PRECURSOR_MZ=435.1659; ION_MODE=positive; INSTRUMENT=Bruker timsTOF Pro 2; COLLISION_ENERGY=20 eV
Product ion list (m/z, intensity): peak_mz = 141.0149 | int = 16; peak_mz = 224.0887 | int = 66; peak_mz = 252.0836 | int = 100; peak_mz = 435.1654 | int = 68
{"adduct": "[M+H]+", "formula": "C23H25ClF2N2O2", "smiles": "CCc1ccc(Cl)c(CC)c1NC(=O)C1CCN(C(=O)c2ccc(F)cc2F)CC1"}
